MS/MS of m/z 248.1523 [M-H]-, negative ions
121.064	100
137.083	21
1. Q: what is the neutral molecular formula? C12H19N5O
2. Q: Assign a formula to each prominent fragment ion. 137.083 C6H9N4-
3. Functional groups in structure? urea
4. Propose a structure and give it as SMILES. C1(c2n[nH]c(CNC(=O)NC3CC3(C)C)n2)CC1
5. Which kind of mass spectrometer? Bruker timsTOF Pro 2
6. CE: 60 eV
7. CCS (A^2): 162.4
